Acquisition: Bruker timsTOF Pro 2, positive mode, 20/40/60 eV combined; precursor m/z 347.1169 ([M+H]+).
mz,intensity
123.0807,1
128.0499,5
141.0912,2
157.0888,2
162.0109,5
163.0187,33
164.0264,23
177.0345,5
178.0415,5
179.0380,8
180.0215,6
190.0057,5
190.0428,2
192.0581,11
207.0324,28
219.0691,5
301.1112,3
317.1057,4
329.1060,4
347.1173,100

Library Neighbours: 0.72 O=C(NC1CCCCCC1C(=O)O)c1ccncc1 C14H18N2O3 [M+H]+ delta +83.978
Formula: C18H19ClN2O3
Precursor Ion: C18H20ClN2O3+
Fragments: 207.0324 C10H8ClN2O+, 190.0057 C10H5ClNO+, 179.0380 C9H8ClN2+, 164.0264 C9H7ClN+, 162.0109 C9H5ClN+
Smiles: O=C(NC1CCOC12CCOCC2)c1ccnc2cc(Cl)ccc12
